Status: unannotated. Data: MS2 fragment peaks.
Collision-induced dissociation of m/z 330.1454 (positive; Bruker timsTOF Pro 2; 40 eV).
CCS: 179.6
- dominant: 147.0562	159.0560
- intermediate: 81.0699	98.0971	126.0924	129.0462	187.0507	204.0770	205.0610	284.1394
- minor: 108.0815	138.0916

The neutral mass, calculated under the [M+H]+ assumption, is 330.1454 - 1.0073 = 329.1381 Da.
Got 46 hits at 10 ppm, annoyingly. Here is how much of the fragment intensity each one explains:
C17H19N3O4 +1.7 ppm, 100%
C13H23F3NO3P +4.1 ppm, 100%
C11H20N7O3P +4.9 ppm, 100%
Candidate C17H19N3O4 preferred (+1.7 ppm, RDBE 10); candidates such as C11H20N7O3P achieve the same coverage only with more heteroatom kinds.
Interpreting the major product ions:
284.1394 C16H18N3O2+, loss of formic acid (or H2O + CO) (CH2O2)
204.0770 C10H10N3O2+, loss of C7H10O2
187.0507 C10H7N2O2+, loss of C7H13NO2
159.0560 C9H7N2O+, loss of C8H13NO3
147.0562 C8H7N2O+, loss of C9H13NO3
129.0462 C8H5N2+, loss of C9H15NO4
98.0971 C6H12N+, loss of C11H8N2O4
Interpreted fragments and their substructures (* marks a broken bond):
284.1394 *C1(NC(=O)Cn2cnc3ccccc3c2=O)CCCCC1
204.0770 *NC(=O)Cn1cnc2ccccc2c1=O
187.0507 *C(=O)Cn1cnc2ccccc2c1=O
159.0560 *Cn1cnc2ccccc2c1=O
The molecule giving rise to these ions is O=C(Cn1cnc2ccccc2c1=O)NC1(C(=O)O)CCCCC1 (C17H19N3O4).
